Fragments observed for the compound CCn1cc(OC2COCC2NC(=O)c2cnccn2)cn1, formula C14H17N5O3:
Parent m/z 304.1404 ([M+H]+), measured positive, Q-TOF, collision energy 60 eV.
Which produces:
5–30 %: 97.0403 [C4H5N2O+] / 80.0503 [C5H6N+] / 106.0402 [C5H4N3+] / 85.0408 [C3H5N2O+] / 93.0450 [C5H5N2+] / 121.0400 [C6H5N2O+] / 107.0607 [C6H7N2+]
> 30 %: 79.0299 [C4H3N2+]
